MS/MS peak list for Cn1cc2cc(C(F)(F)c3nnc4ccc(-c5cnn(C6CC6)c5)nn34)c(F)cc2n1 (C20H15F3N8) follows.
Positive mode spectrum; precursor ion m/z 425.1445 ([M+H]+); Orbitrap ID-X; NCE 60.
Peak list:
145.0762=630
158.0716=129
176.0311=104
185.0828=1000
199.0483=203
206.0531=866
244.0694=126
258.0725=121
